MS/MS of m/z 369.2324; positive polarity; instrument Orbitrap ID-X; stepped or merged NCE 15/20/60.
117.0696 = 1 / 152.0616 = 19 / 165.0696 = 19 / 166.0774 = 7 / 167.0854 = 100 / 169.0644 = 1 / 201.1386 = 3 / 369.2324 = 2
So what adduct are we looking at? [M+H]+. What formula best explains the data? C26H28N2. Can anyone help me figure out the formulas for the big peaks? 167.0854 C13H11+; 166.0774 C13H10+; 165.0696 C13H9+. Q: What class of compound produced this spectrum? Benzene and substituted derivatives / Diphenylmethanes. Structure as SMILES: C(=Cc1ccccc1)CN1CCN(C(c2ccccc2)c2ccccc2)CC1. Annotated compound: cinnarizine.
